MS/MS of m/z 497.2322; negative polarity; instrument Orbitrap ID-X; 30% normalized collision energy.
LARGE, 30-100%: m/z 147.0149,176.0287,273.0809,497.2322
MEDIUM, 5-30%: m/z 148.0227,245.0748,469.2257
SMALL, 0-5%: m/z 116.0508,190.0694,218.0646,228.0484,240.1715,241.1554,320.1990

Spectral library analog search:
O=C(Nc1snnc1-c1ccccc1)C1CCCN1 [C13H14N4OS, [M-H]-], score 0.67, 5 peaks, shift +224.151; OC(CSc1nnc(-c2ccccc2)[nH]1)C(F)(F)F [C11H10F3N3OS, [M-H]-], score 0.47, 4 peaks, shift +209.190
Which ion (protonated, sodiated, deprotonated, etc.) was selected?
[M-H]-
Provide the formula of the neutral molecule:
C25H34N6O3S
For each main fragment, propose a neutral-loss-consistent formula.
273.0809 C13H13N4OS-; 245.0748 C13H13N2OS-; 176.0287 C8H6N3S-
Which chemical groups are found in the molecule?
amide, secondary amine, benzene ring, pyrrolidine
Structure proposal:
CNC(C)C(=O)NC(C(=O)N1CCCC1C(=O)Nc1snnc1-c1ccccc1)C1CCCCC1
